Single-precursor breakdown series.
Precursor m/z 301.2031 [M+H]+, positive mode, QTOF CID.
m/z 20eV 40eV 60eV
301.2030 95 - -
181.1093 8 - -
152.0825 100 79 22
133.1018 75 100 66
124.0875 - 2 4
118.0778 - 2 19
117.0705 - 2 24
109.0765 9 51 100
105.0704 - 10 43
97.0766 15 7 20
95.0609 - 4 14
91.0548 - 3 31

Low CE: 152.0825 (C7H10N3O+) most intense. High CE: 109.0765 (C6H9N2+) most intense.
1. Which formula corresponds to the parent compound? C17H24N4O
2. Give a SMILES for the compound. Cc1cc(C)c(CNC(=O)NCc2cc(C)nn2C)c(C)c1
3. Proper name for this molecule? 3-[(1,3-dimethyl-1H-pyrazol-5-yl)methyl]-1-[(2,4,6-trimethylphenyl)methyl]urea
